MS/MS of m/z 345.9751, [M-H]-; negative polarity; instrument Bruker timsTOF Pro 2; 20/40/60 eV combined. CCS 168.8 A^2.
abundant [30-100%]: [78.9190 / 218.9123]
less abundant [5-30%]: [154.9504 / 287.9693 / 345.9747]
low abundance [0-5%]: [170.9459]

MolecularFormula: C12H14BrNO4S. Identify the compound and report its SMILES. O=C(O)CN(CC1CC1)S(=O)(=O)c1ccc(Br)cc1.
